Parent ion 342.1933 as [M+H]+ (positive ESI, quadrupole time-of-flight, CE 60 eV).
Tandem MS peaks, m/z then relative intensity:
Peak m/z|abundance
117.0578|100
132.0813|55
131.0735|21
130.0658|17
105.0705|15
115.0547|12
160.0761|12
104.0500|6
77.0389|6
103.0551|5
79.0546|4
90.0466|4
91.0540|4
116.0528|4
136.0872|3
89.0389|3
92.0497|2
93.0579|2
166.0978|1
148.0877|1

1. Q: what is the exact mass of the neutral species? 341.1852
2. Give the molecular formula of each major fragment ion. 132.0813 C9H10N+; 131.0735 C9H9N+; 130.0658 C9H8N+; 117.0578 C8H7N+; 115.0547 C9H7+
3. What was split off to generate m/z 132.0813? C9H14N4O2
4. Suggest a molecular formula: C18H23N5O2
5. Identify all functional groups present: amide, pyridine
6. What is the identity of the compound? 6-cyclopropyl-2-methyl-N-{[(2S,3S)-2-(5-methyl-4H-1,2,4-triazol-3-yl)oxolan-3-yl]methyl}pyridine-3-carboxamide
7. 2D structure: Cc1nnc(C2OCCC2CNC(=O)c2ccc(C3CC3)nc2C)[nH]1
